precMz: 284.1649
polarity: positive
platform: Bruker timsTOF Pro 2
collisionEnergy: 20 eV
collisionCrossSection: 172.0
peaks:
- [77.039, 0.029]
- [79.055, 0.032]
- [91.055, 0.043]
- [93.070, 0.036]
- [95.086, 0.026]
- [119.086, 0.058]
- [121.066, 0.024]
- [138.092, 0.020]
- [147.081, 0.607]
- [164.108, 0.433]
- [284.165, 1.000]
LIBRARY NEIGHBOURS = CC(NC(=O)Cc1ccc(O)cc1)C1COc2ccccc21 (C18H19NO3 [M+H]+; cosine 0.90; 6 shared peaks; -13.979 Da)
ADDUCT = [M+H]+
NEUTRAL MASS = 283.1572
CANDIDATE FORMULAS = C18H21NO2 (+1.4 ppm), C8H22FN7OS (-5.1 ppm), C10H26ClN5S (-7.5 ppm); 18 CHNOPSFCl formulas within 10 ppm
FORMULA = C18H21NO2
SMILES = COc1ccc(CNC2CCCc3ccccc32)cc1O
